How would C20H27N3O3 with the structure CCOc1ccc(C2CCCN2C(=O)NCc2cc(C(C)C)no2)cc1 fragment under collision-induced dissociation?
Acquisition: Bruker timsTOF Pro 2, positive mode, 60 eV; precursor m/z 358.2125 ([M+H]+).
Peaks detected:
68.050 4
70.066 100
79.055 3
91.055 17
107.049 25
117.071 4
119.086 8
128.063 3
129.070 3
131.050 3
132.057 12
147.081 12
